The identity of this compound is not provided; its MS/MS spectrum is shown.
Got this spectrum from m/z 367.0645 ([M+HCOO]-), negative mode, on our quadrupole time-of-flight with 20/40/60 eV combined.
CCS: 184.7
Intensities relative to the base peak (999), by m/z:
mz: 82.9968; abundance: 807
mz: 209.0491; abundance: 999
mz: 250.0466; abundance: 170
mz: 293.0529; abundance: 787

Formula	C14H15ClN4OS
Groups	urea, benzene ring, aryl chloride
Name	6-chloro-N-[1-(1,2,3-thiadiazol-4-yl)ethyl]-1,2,3,4-tetrahydroisoquinoline-2-carboxamide
Smiles	c1cc(Cl)cc2c1CN(C(=O)NC(C)c1csnn1)CC2
